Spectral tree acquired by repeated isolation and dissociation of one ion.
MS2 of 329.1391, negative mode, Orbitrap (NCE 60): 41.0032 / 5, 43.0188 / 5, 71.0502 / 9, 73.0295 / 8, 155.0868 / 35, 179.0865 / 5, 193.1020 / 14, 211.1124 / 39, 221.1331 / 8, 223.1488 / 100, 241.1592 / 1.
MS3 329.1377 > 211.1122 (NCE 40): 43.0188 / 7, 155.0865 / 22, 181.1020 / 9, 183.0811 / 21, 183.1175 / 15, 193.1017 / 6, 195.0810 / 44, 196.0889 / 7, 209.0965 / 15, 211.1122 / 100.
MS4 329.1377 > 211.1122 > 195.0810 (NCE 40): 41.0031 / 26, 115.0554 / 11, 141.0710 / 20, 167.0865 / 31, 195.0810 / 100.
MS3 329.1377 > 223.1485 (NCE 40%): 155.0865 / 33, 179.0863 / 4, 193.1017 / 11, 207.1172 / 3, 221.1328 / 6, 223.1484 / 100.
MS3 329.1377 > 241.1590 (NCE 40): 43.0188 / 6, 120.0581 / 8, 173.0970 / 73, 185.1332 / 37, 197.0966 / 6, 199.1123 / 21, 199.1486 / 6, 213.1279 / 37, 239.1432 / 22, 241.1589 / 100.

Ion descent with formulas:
C19H21O5- -(C4H6O4)-> C15H15O- -(CH4)-> C14H11O-
C19H21O5- -(C2H2O5)-> C17H19-
C19H21O5- -(C2O4)-> C17H21O-
Question: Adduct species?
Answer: [M-H]-
Question: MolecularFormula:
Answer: C19H22O5
Question: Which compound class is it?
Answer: Lipids and lipid-like molecules > Prenol lipids > Diterpenoids
Question: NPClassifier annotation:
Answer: Terpenoids / Diterpenoids
Question: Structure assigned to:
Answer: Gibberellin A7
Question: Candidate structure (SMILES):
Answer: C=C1CC23CC1CCC2C12C=CC(O)C(C)(C(=O)O1)C2C3C(=O)O
